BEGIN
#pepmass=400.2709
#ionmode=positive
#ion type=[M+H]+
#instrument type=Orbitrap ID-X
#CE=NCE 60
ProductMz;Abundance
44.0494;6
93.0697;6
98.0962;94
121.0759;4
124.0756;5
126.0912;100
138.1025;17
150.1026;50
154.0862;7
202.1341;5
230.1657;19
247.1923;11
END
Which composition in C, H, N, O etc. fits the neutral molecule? C22H33N5O2
Fragmentation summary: 247.1923 C14H23N4+, 230.1657 C14H20N3+, 154.0862 C8H12NO2+, 150.1026 C8H12N3+, 138.1025 C7H12N3+, 126.0912 C7H12NO+, 98.0962 C6H12N+, 93.0697 C7H9+
Candidate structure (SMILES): CCc1nc(C)cc(N2CCC3(NC(=O)CN4CCCCCC4=O)CCCC23)n1
